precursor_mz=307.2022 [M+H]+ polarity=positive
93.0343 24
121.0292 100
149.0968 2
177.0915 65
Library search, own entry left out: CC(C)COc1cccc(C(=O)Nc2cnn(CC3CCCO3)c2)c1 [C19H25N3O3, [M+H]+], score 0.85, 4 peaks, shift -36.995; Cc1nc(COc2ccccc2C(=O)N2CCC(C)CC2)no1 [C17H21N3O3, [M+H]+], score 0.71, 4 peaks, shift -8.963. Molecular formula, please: C17H26N2O3. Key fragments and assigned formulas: 177.0915 C11H13O2+; 121.0292 C7H5O2+; 93.0343 C6H5O+. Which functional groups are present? amide, alcohol, tertiary amine, benzene ring, pyrrolidine. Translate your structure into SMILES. CC(C)COc1cccc(C(=O)N2CC(O)C(N(C)C)C2)c1. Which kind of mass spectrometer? Bruker timsTOF Pro 2. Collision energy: 40 eV. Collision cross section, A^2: 182.1.
